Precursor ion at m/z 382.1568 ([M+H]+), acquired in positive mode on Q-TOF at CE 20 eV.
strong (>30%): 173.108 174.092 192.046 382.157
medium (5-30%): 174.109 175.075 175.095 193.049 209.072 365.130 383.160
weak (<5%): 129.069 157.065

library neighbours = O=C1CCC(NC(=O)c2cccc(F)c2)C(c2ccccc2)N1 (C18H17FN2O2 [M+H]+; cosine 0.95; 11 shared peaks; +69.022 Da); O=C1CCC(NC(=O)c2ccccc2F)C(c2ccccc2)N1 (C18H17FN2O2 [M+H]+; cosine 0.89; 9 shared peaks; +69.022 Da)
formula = C21H20FN3O3
fragments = 365.130 C21H18FN2O3+, 209.072 C10H10FN2O2+, 192.046 C10H7FNO2+
smiles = O=C1CCc2cc(C(=O)NC3CCC(=O)NC3c3ccccc3)c(F)cc2N1
